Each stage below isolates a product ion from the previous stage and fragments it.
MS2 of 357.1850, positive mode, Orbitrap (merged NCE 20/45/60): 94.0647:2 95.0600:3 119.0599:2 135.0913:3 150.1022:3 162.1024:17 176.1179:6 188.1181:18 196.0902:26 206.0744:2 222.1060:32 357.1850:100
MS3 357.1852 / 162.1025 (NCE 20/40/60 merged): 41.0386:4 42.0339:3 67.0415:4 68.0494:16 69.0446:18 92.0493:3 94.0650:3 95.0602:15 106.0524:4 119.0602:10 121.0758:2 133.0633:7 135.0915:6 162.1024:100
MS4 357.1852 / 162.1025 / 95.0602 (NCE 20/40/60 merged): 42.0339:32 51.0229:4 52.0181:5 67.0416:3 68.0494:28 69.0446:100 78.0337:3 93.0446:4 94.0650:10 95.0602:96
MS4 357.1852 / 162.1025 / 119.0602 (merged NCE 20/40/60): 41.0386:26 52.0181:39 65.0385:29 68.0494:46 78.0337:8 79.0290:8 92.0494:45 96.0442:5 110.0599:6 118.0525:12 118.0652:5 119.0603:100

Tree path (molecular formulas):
C18H25N6S+, minus C9H13N3S gives C9H12N3+, minus C2H5N gives C7H7N2+
Question: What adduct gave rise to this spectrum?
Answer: [M+H]+
Question: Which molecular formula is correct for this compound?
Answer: C18H24N6S
Question: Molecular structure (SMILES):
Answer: CSc1nc(C)c(C)c(N2CCN(c3ccnc(C4CC4)n3)CC2)n1
